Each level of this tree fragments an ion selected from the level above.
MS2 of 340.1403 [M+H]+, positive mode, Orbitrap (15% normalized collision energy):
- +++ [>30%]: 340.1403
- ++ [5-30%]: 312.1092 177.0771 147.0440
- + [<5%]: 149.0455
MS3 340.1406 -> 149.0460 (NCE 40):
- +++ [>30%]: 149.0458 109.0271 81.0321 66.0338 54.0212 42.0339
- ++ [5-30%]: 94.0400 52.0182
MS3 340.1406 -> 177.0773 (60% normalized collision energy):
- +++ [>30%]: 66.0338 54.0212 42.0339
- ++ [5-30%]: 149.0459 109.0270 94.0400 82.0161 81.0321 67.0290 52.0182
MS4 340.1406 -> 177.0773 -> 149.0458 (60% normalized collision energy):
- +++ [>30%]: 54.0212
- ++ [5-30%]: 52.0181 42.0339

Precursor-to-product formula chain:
C17H18N5O3+ -(C11H13NO2)-> C6H5N4O+
C17H18N5O3+ -(C9H9NO2)-> C8H9N4O+ -(C2H4)-> C6H5N4O+
Q: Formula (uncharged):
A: C17H17N5O3
Q: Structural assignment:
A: O=C(C)c1ccc(C(=O)NCc2nnc3c(OCC)nccn23)cc1
